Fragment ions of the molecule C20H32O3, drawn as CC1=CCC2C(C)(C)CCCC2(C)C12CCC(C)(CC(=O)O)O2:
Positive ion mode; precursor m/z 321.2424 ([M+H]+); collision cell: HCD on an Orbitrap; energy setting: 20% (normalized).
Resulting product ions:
mz,intensity
163.1483,999
303.2325,892
157.0860,409
243.2111,202
321.2426,194
149.1326,192
183.1020,148
189.1640,144
113.0961,122
139.0755,113
203.1798,112
95.0855,100
285.2218,83
155.1067,79
169.0862,76
147.1170,68
